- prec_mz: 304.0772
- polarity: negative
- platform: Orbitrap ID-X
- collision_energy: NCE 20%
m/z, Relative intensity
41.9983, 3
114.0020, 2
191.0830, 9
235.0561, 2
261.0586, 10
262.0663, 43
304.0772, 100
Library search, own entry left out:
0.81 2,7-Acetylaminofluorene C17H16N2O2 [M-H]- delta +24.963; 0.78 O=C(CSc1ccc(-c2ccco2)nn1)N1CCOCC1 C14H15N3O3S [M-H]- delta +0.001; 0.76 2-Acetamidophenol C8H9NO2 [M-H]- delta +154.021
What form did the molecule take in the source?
[M-H]-
Possible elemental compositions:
C11H16FN3O4S (-0.3 ppm), C11H22ClF2NS2 (-1.8 ppm), C12H9F2N7O (+2.7 ppm), C14H15N3O3S (+3.5 ppm), C12H17F2N3S2 (+4.2 ppm); 25 CHNOPSFCl formulas within 5 ppm
Write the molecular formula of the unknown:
C14H15N3O3S
Annotated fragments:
262.0663 C12H12N3O2S-, 41.9983 CNO-
Characteristic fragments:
41.9983 = cyanate
Resolved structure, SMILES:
C(Sc1nc(=O)c(Cc2ccc(OC)cc2)n[nH]1)C(C)=O
